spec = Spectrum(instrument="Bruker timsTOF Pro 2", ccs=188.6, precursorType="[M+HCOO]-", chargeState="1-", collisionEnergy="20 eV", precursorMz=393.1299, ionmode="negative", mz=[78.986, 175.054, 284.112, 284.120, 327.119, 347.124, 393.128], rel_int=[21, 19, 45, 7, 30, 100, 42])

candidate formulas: C15H22F2N2O3S (-0.6 ppm), C17H20N2O6 (-1.3 ppm), C12H20F4N2O5 (+2.5 ppm), C11H25ClN2O8 (+5.0 ppm), C10H20ClF3N6O2 (+8.2 ppm); 84 CHNOPSFCl formulas within 10 ppm
formula: C15H22F2N2O3S
fragments: 347.124 C15H21F2N2O3S-, 327.119 C15H20FN2O3S-, 175.054 C6H11N2O2S-, 78.986 CH3O2S-
neutral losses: CH2O2 (formic acid from the adduct) to 347.124
smiles: CCC(NC(=O)NC(C)CCS(C)(=O)=O)c1ccc(F)cc1F
name: 1-[1-(2,4-difluorophenyl)propyl]-3-(4-methanesulfonylbutan-2-yl)urea
